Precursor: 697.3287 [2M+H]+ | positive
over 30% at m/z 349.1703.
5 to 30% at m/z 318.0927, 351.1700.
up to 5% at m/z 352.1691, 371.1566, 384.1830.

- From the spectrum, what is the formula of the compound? C17H24N4O2S
- Instrument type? Bruker timsTOF Pro 2
- Which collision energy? 20 eV
- CCS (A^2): 261.3
